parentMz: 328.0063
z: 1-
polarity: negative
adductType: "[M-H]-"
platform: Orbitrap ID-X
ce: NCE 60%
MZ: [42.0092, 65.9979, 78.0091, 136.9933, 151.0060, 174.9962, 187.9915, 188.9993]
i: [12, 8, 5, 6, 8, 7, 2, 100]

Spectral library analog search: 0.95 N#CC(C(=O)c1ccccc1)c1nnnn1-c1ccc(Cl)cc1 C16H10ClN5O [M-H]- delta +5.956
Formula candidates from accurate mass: C14H8ClN5OS (-0.7 ppm), C8H7ClF3N5O4 (-0.9 ppm), C11H11N3O5S2 (-1.3 ppm), C12H4FN7O2S (+1.4 ppm), C12H12NO6PS (+3.9 ppm); 46 CHNOPSFCl formulas within 5 ppm
Formula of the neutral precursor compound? C14H8ClN5OS
Annotate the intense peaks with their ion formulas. 65.9979 C3NO-
Structure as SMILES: Clc1ccc(-n2nnnc2-c2cnoc2-c2cccs2)cc1
